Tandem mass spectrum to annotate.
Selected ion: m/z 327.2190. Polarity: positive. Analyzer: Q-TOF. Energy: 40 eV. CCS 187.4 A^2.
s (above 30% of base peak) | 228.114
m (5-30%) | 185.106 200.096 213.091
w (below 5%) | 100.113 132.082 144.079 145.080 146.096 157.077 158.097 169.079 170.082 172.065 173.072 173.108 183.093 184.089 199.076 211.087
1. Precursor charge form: [M+H]+
2. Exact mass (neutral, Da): 326.2107
3. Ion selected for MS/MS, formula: C19H27N4O+
4. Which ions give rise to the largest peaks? 228.114 C13H14N3O+, 213.091 C12H11N3O+, 199.076 C11H9N3O+
5. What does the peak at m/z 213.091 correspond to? C12H11N3O+
6. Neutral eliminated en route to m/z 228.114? C6H13N
7. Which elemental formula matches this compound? C19H26N4O
8. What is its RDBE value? 9
9. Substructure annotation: urea; benzene ring; pyrazole
10. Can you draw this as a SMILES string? CCc1c(NC(=O)N2CCCCCC2)cnn1-c1cccc(C)c1
